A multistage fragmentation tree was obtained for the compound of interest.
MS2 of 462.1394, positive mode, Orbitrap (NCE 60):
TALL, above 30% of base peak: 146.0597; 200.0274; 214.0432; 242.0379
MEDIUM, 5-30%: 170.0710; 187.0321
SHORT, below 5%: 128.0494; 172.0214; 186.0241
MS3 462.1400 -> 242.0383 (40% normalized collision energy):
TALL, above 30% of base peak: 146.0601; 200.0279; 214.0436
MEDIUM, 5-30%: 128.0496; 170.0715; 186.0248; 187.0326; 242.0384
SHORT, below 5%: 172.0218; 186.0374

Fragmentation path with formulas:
C24H21FN5O2S+ -(C12H13FN2O)-> C12H8N3OS+
Q: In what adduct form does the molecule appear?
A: [M+H]+
Q: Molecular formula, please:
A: C24H20FN5O2S
Q: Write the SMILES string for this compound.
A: O=C(CSc1nnc2ccc3ccccc3n12)N1CCC(c2noc3ccc(F)cc23)CC1
